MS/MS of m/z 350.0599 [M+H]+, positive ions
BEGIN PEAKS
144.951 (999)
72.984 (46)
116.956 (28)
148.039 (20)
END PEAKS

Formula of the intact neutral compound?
C17H16ClNO3S
Give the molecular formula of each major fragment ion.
144.951 C5H2ClOS+
Degree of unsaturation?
10
Identify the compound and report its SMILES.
CC(C)N1C(=O)C(O)(CC(=O)c2ccc(Cl)s2)c2ccccc21
Which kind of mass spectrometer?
Orbitrap ID-X
Collision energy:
NCE 60
